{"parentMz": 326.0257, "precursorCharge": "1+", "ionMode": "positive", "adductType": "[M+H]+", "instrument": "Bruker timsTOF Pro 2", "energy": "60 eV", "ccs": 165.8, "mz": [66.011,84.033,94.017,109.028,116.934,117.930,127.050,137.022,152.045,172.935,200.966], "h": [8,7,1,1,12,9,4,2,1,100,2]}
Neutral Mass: 325.0174
Formula: C11H12BrN5O2
Groups: amide; methoxy; pyrazole; pyrimidine; aryl bromide
Smiles: CCn1ncc(Br)c1C(=O)Nc1ncncc1OC
Name: 4-bromo-1-ethyl-N-(5-methoxypyrimidin-4-yl)-1H-pyrazole-5-carboxamide
